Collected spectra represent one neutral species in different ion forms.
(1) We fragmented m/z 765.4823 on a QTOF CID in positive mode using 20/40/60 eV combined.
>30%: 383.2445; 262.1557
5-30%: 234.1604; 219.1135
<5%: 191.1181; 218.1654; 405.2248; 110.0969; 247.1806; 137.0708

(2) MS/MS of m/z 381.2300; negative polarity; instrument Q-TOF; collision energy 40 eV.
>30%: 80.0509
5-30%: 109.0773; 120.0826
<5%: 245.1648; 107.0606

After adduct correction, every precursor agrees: 382.2375 from 765.4823 as [2M+H]+, 382.2373 from 381.2300 as [M-H]-.
1. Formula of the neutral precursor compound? C22H30N4O2
2. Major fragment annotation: from the [2M+H]+ precursor, 383.2445 C22H31N4O2+, 262.1557 C14H20N3O2+, 234.1604 C13H20N3O+, 219.1135 C12H15N2O2+, 191.1181 C11H15N2O+
3. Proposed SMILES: Cc1ccc(NC(=O)C2(CNC(=O)C3(C#N)CCCNC3)CCCC2)cc1C
